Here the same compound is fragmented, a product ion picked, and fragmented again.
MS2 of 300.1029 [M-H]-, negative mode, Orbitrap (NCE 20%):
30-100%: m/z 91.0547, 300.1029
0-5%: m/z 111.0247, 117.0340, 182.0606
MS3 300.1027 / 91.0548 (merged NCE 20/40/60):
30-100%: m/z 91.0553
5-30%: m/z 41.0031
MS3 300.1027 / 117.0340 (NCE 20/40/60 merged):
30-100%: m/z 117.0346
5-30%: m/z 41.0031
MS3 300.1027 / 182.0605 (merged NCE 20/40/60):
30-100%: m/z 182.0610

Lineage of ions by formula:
C20H14NO2-, minus C13H7NO2 gives C7H7-
C20H14NO2-, minus C12H9NO gives C8H5O-
C20H14NO2-, minus C8H6O gives C12H8NO-
1. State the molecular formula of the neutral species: C20H15NO2
2. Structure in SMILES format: O=C(Cc1ccccc1)Nc1ccc2c(c1)oc1ccccc12
